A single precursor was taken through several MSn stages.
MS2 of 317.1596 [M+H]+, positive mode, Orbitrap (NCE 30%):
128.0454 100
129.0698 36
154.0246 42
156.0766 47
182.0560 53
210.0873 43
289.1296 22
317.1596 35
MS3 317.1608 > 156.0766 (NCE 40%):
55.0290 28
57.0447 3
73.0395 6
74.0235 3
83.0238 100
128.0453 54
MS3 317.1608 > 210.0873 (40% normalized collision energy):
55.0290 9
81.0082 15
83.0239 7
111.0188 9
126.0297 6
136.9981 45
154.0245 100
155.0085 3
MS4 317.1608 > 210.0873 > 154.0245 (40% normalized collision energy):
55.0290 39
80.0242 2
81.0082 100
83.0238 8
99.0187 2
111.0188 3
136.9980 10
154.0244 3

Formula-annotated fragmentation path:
C16H21N4O3+ -(C10H11NO)-> C6H10N3O2+
C16H21N4O3+ -(C7H9N)-> C9H12N3O3+ -(C4H8)-> C5H4N3O3+
What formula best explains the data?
C16H20N4O3
Elucidated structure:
CCOc1ncc(NC(=O)Nc2ccccc2C)c(OCC)n1
